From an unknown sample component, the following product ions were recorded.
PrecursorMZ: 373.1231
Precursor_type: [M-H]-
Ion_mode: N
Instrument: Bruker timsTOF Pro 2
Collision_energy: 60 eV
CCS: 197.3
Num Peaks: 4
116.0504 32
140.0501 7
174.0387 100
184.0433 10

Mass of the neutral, [M-H]- basis: 373.1231 + 1.0073 = 374.1304 Da
Mass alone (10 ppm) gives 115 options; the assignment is C19H22N2O4S, error +0.9 ppm, RDBE 10.
Proposed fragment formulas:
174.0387 C10H8NS-, loss of C9H13NO4
116.0504 C8H6N-, loss of C11H15NO4S
Each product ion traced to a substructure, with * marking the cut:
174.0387 *c1csc(-c2ccccc2C)n1
Spectrum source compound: Cc1ccccc1-c1nc(C(=O)N(CCC(=O)O)CC2CCCO2)cs1, C19H22N2O4S.
